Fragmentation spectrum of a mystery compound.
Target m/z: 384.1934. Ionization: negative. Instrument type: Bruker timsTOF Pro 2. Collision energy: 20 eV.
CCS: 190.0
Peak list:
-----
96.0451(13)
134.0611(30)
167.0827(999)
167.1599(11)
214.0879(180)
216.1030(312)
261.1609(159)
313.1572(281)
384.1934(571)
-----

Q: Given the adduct [M-H]-, what is the neutral mass? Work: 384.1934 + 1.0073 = 385.2007 Da.
Only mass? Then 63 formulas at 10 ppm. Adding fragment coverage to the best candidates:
C14H27N9O2S -0.4 ppm, 99%
C21H27N3O4 +1.4 ppm, 99%
C15H28N7O3P +4.0 ppm, 99%
C19H24FN7O -5.1 ppm, 99%
C14H24FN9O3 +5.4 ppm, 99%
Coverage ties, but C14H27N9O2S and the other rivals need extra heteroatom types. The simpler C21H27N3O4 is right (+1.4 ppm; RDBE 10).
Given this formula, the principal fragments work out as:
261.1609 C15H21N2O2-, loss of C6H5NO2
216.1030 C13H14NO2-, loss of C8H12N2O2
214.0879 C13H12NO2-, loss of C8H14N2O2
167.0827 C8H11N2O2-, loss of C13H15NO2
Substructures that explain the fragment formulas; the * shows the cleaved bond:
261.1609 *CN(C)C(=O)C(NC(=O)c1ccccc1C)C(C)C
216.1030 *C(=O)C(NC(=O)c1ccccc1C)C(C)C
167.0827 *N(C)CC(=O)NCc1ccco1
Structure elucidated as Cc1ccccc1C(=O)NC(C(=O)N(C)CC(=O)NCc1ccco1)C(C)C; its formula is C21H27N3O4.
